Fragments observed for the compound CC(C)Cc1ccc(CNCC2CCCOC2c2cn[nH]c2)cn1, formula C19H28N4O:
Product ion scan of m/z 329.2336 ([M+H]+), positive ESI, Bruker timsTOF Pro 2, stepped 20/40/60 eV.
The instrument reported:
peak_mz:
177.139; 150.128; 329.234; 106.065; 282.145; 148.112; 108.081; 139.087; 93.057; 149.119; 96.081; 136.112
INTENSITY:
100; 91; 74; 62; 31; 30; 26; 20; 20; 17; 14; 14
